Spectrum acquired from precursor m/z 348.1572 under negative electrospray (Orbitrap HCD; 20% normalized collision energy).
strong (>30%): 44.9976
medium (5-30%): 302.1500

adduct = [M+HCOO]-
formula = C16H21N3O3
rdbe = 8
groups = lactam; urea; benzene ring
smiles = O=C(NCC1CCCO1)NC1CC(=O)N(c2ccccc2)C1
